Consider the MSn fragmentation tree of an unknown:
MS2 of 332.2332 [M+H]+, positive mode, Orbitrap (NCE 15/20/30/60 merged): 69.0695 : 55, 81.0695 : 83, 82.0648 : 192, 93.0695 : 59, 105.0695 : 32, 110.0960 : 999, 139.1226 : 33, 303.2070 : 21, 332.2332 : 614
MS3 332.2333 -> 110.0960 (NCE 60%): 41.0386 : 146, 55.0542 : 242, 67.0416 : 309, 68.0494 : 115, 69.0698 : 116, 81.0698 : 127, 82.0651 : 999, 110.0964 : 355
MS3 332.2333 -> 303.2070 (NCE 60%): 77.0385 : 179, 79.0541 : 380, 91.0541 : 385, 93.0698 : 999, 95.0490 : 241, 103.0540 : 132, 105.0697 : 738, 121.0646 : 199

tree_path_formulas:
C19H30N3O2+ -(C12H18N2O2)-> C7H12N+
C19H30N3O2+ -(CH3N)-> C18H27N2O2+
formula: C19H29N3O2
smiles: CCOCc1ccc(CNC(=O)CNC2CCNC23CCC3)cc1
